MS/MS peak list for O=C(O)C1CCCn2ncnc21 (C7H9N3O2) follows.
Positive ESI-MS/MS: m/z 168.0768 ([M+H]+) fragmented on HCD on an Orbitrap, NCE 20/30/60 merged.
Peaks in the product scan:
41.0384:6[C3H5+] 42.0337:5 55.0288:5 68.0491:21 122.0711:100[C6H8N3+] 168.0769:63[C7H10N3O2+]
